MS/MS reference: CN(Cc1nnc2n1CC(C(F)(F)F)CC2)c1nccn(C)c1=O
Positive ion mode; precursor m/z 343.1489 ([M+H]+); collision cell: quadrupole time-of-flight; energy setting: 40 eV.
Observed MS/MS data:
strong (>30%): 111.056 152.082 204.075
weak (<5%): 83.061 130.047 139.074
